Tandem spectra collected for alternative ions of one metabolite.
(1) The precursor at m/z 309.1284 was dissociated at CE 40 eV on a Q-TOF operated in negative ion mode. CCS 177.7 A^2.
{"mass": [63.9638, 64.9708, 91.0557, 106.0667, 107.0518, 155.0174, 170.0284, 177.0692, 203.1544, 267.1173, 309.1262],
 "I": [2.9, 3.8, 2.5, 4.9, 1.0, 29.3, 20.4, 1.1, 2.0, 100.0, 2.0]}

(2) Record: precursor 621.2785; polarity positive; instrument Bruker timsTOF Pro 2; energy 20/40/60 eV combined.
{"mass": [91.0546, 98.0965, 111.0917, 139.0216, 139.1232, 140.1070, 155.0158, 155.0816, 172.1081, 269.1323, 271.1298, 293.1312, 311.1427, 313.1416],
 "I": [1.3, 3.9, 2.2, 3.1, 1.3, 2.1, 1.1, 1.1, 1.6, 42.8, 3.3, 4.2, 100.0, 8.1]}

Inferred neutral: 310.1357 from 309.1284 as [M-H]-; 310.1356 from 621.2785 as [2M+H]+
{"formula": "C15H22N2O3S", "fragments": "from the [M-H]- precursor, 267.1173 C13H19N2O2S-; 170.0284 C7H8NO2S-; 155.0174 C7H7O2S-; 106.0667 C7H8N-; 64.9708 HO2S-", "smiles": "CC(=O)N1CCCC(CNS(=O)(=O)c2ccc(C)cc2)C1", "name": "N-[(1-acetylpiperidin-3-yl)methyl]-4-methylbenzene-1-sulfonamide"}
